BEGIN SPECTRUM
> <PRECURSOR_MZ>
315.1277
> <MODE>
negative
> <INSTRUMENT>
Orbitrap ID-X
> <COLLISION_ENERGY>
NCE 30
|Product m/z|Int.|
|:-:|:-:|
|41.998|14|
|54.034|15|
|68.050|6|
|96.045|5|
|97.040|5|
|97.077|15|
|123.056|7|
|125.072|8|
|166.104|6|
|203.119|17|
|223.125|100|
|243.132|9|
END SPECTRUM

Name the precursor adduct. [M-H]-. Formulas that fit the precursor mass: C8H24N6O3S2 (-0.5 ppm), C13H18F2N4O3 (+0.9 ppm), C16H26ClO2P (-2.9 ppm); 23 CHNOPSFCl formulas within 5 ppm. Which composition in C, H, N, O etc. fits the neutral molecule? C13H18F2N4O3. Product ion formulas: 96.045 C5H6NO-; 68.050 C4H6N-; 54.034 C3H4N-; 41.998 CNO-. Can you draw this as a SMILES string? CC(NC(=O)c1cn(CC(=O)O)nn1)C1CCC(F)(F)CC1.
